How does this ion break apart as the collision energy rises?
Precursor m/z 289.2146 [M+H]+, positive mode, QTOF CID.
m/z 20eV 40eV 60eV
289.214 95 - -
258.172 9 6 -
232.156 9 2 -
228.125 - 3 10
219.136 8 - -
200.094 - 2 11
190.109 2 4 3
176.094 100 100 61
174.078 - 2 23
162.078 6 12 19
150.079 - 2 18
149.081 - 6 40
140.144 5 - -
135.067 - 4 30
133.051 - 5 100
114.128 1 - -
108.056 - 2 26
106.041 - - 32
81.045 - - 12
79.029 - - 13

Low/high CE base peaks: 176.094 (C8H10N5+) / 133.051 (C6H5N4+).
Assign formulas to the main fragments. 228.125 C12H14N5+, 200.094 C10H10N5+, 176.094 C8H10N5+, 174.078 C8H8N5+, 162.078 C7H8N5+, 150.079 C6H8N5+, 135.067 C6H7N4+, 133.051 C6H5N4+
Which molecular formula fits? C15H24N6
Connectivity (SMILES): CN1CCN(c2ncnc3c2ncn3C)CC1C(C)(C)C
